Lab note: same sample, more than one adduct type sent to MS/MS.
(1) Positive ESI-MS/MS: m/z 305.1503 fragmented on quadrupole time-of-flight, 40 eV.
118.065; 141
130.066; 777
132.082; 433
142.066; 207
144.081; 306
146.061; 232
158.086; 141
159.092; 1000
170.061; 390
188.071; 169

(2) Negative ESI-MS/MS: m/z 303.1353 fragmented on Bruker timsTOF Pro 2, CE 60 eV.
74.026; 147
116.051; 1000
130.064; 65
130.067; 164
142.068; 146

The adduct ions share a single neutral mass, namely 304.1430 from 305.1503 as [M+H]+, 304.1426 from 303.1353 as [M-H]-.
Which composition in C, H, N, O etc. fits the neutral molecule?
C16H20N2O4
For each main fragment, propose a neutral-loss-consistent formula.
from the [M-H]- precursor, 142.068 C10H8N-, 130.067 C9H8N-, 116.051 C8H6N-, 74.026 C2H4NO2-
Please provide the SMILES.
C(=O)(COC(C)C)NC(Cc1c[nH]c2ccccc12)C(=O)O
